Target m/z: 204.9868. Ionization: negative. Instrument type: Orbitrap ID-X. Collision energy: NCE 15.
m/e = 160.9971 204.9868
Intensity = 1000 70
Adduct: [M-H]-
Candidate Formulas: C6HF3N2O3 (+0.7 ppm), C7H5F2O3P (-1.8 ppm), C8H5ClF2O2 (-2.6 ppm); 6 CHNOPSFCl formulas within 5 ppm
Formula: C8H5ClF2O2
Smiles: O=C(O)C(F)(F)c1cccc(Cl)c1
